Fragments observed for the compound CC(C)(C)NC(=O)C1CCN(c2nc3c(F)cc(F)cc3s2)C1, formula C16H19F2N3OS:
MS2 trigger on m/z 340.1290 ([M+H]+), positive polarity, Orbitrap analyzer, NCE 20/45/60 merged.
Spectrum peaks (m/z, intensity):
* (340.128) 100
* (267.039) 89
* (249.029) 42
* (284.066) 27
* (57.070) 16
* (222.018) 8
* (239.045) 8
* (199.014) 3
